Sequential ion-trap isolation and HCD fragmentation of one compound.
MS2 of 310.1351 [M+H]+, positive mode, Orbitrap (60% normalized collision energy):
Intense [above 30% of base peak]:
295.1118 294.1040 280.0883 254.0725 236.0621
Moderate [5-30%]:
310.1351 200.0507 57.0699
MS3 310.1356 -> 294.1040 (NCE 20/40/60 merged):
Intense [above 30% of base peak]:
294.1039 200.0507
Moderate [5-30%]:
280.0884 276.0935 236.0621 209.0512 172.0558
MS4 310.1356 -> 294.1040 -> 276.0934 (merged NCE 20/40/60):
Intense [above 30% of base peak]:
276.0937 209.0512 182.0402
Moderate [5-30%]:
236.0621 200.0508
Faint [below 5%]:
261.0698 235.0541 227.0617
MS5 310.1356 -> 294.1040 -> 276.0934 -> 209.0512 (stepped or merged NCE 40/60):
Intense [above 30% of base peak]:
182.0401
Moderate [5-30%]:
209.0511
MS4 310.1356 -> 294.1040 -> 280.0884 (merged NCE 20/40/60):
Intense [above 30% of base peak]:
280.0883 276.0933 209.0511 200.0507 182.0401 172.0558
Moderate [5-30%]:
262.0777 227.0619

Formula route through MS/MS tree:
C18H17FN3O+ -(CH4)-> C17H13FN3O+ -(H2O)-> C17H11FN3+
C18H17FN3O+ -(CH4)-> C17H13FN3O+ -(CH2)-> C16H11FN3O+
1. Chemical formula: C18H16FN3O
2. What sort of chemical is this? Isoquinolones and derivatives
3. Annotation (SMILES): CC(C)(C)c1nc2c3cc[nH]c(=O)c3c3cc(F)ccc3c2[nH]1
4. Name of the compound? Pyridone 6
